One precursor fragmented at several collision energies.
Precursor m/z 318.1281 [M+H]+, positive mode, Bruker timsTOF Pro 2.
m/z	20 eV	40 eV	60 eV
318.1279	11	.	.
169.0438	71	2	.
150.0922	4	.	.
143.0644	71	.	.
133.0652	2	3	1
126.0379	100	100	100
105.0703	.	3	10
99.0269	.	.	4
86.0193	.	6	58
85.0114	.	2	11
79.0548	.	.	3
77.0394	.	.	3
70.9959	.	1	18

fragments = 169.0438 C7H9N2OS+, 143.0644 C6H11N2S+, 126.0379 C6H8NS+, 105.0703 C8H9+
formula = C16H19N3O2S
smiles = Cc1nc(CNC(=O)NC2COc3ccccc3C2)sc1C
